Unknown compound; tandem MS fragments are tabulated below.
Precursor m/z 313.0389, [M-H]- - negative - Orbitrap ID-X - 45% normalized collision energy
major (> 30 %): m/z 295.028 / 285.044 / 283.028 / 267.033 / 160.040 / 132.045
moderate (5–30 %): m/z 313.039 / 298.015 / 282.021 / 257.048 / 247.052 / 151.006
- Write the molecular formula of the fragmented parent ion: C16H10ClN2O3-
- For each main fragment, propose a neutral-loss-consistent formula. 295.028 C16H8ClN2O2-; 285.044 C15H10ClN2O2-; 283.028 C15H8ClN2O2-; 267.033 C15H8ClN2O-; 151.006 C7H4ClN2-
- Losses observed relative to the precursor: H2O (water) to 295.028; CO (carbon monoxide) to 285.044; CH2O (formaldehyde) to 283.028
- Neutral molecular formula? C16H11ClN2O3
- rdbe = 12
- In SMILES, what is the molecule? O=c1[nH]c(Cc2cccc3c2OCO3)nc2cc(Cl)ccc12
